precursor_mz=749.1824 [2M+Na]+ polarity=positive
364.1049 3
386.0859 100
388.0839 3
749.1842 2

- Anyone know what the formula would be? C18H21NO3S2
- Which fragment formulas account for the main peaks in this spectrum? 386.0859 C18H21NNaO3S2+
- Instrument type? Bruker timsTOF Pro 2
- Collision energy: 20 eV
- CCS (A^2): 274.3
